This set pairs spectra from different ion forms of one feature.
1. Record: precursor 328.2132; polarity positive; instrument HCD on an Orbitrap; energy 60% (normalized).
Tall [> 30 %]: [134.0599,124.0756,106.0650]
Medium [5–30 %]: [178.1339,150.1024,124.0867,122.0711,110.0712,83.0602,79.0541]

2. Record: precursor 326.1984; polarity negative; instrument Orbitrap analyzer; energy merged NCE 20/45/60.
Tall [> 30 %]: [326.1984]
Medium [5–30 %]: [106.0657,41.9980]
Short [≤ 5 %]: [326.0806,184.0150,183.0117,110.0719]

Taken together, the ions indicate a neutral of 327.2059 from 328.2132 as [M+H]+, 327.2057 from 326.1984 as [M-H]-.
{"formula": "C18H25N5O", "fragments": "from the [M+H]+ precursor, 178.1339 C10H16N3+; 134.0599 C8H8NO+; 124.0867 C6H10N3+; 110.0712 C5H8N3+; 106.0650 C7H8N+", "smiles": "CCc1cncc(C(=O)NC2CCCN(c3cc(C)nn3C)C2)c1"}
